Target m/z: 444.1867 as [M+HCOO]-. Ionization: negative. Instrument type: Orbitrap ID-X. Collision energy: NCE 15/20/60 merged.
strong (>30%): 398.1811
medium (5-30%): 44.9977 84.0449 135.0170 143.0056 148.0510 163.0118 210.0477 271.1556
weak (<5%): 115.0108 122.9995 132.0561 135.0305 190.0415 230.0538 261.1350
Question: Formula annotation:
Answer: C18H24F3N5O2
Question: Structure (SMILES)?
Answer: FC(F)(F)Cn1cc(NC(=O)N2CCC(N3CCCC3=O)CC2)c(C2CC2)n1
